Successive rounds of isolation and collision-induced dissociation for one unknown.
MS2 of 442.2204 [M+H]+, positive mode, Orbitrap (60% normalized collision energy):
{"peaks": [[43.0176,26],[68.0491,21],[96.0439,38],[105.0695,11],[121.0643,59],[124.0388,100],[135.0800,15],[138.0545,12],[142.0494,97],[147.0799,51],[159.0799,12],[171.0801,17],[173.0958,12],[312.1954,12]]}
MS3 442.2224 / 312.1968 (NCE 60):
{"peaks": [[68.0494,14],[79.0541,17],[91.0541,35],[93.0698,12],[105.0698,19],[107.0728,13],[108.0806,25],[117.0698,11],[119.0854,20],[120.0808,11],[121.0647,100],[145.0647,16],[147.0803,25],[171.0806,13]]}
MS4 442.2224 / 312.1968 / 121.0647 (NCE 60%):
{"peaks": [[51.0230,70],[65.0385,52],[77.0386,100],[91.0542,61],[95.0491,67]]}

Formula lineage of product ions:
C25H32NO6+, minus C5H6O4 gives C20H26NO2+, minus C12H17NO gives C8H9O+
Formula: C25H31NO6
Smiles: CC(=O)OCC(=O)C12N=C(C)OC1CC1C3CCC4=CC(=O)C=CC4(C)C3C(O)CC12C
Name: Deflazacort
